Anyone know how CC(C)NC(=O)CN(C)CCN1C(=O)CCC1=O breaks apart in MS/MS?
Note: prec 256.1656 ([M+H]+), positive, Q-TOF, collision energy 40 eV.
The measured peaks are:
large | 126.056
medium | 98.061,169.098
